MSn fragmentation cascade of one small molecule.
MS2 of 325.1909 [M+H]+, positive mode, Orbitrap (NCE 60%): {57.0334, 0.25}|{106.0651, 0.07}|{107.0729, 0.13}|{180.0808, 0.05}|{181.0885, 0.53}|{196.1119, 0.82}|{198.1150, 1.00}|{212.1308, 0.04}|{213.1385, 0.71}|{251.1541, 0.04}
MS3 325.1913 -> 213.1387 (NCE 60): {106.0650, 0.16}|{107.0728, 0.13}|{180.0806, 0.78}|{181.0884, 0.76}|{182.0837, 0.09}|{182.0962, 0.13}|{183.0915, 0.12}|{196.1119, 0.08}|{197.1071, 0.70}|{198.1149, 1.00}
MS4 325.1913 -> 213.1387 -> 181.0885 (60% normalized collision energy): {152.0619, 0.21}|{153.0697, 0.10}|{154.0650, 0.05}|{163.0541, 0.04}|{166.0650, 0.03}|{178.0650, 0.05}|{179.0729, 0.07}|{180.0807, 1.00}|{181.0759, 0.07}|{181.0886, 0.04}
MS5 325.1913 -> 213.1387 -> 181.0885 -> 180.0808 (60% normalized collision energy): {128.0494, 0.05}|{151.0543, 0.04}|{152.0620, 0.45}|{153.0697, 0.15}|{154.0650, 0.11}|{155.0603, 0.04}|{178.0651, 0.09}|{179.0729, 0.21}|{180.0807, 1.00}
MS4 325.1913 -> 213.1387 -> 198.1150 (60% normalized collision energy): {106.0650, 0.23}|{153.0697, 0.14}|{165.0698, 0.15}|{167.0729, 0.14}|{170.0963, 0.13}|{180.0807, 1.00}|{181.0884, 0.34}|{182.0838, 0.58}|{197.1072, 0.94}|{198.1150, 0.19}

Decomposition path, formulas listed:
C20H25N2O2+ -(C6H8O2)-> C14H17N2+ -(CH6N)-> C13H11N+ -(H)-> C13H10N+
C20H25N2O2+ -(C6H8O2)-> C14H17N2+ -(CH3)-> C13H14N2+
Q: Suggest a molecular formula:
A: C20H24N2O2
Q: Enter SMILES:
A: CCC(=O)Nc1ccc(-c2ccc(NC(=O)CC)c(C)c2)cc1C
